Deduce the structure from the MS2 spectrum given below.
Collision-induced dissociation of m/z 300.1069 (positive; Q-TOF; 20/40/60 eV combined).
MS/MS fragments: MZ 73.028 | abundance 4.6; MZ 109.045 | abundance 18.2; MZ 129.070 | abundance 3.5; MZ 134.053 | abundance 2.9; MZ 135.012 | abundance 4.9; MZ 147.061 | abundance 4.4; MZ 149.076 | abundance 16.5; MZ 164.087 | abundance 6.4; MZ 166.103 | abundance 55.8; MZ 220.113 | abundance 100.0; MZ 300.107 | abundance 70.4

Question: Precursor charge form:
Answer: [M+H]+
Question: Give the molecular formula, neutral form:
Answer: C14H18FNO3S
Question: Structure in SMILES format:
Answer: CS(=O)(=O)CCC(=O)N1CCC(c2cccc(F)c2)C1
